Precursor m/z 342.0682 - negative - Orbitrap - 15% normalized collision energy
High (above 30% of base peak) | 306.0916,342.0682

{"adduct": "[M+Cl]-", "formula": "C14H17N3O3S", "fragments": "306.0916 C14H16N3O3S-", "groups": "amide; sulfonamide; benzene ring; indole; piperazine", "smiles": "CS(=O)(=O)N1CCN(C(=O)c2cccc3cc[nH]c23)CC1"}
